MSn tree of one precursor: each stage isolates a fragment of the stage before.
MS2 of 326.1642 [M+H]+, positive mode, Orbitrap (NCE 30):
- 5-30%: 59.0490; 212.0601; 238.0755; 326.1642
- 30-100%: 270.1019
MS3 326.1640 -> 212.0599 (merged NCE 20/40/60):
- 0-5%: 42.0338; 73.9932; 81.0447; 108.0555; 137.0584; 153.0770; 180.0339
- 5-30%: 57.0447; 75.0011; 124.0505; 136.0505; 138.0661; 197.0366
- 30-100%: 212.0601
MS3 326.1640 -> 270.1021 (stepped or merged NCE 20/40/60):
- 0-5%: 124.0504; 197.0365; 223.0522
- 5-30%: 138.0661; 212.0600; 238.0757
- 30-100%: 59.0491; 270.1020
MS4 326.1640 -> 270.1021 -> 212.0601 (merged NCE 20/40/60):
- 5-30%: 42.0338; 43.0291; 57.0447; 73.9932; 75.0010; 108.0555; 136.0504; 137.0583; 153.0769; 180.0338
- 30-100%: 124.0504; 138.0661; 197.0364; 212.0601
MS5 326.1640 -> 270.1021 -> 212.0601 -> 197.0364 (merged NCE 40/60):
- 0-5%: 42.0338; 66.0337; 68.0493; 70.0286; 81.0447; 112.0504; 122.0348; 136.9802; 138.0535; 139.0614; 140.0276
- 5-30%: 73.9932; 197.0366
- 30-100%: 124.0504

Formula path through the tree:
C14H24N5O2S+ -(C7H14O)-> C7H10N5OS+
C14H24N5O2S+ -(C4H8)-> C10H16N5O2S+ -(C3H6O)-> C7H10N5OS+ -(CH3)-> C6H7N5OS+
Formula: C14H23N5O2S
Smiles: CCC(C)Sc1nnc(-c2cn(C)nc2OC)n1CCOC
